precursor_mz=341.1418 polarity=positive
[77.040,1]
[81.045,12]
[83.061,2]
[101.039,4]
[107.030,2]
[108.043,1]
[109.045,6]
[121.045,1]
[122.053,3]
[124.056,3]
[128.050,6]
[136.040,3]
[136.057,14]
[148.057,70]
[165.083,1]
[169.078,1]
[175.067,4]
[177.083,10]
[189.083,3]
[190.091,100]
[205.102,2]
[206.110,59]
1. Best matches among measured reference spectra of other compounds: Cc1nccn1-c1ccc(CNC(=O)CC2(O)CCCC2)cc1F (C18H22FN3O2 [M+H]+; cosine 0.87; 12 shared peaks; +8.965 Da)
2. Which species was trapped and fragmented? [M+H]+
3. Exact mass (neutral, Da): 340.1336
4. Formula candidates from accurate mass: C12H22ClF5N2O (+1.3 ppm), C12H25ClN4O3S (+2.7 ppm), C18H17FN4O2 (+2.9 ppm), C10H21FN6O4S (+4.8 ppm), C13H18ClFN8 (+5.4 ppm); 59 CHNOPSFCl formulas within 10 ppm
5. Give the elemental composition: C18H17FN4O2
6. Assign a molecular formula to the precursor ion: C18H18FN4O2+
7. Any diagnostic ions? 109.045 = fluorobenzyl
8. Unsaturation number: 12
9. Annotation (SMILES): Cc1ccc(C(=O)NCc2ccc(-n3ccnc3C)c(F)c2)c(=O)[nH]1
10. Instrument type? Bruker timsTOF Pro 2
11. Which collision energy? 60 eV
12. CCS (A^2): 189.4
